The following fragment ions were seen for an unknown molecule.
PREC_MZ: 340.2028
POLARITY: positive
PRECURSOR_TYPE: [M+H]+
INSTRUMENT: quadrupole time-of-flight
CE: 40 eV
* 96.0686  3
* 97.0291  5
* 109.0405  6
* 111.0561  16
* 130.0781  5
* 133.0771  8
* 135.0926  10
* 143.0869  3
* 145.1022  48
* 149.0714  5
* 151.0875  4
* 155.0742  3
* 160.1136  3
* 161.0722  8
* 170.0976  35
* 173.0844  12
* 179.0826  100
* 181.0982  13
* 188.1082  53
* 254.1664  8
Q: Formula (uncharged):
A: C20H25N3O2
Q: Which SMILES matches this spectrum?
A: Cc1cc(C)c2c(c1)CN(C(=O)C1CCOC1c1nccn1C)CC2
